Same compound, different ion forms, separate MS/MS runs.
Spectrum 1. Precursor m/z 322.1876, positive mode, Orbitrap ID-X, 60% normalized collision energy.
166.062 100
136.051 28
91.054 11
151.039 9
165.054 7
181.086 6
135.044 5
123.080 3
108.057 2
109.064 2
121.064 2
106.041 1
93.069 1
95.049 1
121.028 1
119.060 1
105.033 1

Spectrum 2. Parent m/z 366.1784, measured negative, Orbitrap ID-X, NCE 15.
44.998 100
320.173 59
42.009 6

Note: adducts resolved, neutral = 321.1803 from 322.1876 as [M+H]+; 321.1802 from 366.1784 as [M+HCOO]-.
Formula	C15H23N5O3
Fragments	from the [M+HCOO]- precursor, 320.173 C15H22N5O3-
Smiles	c1(OC)c(CNc2nnnn2CCCC)ccc(OC)c1OC
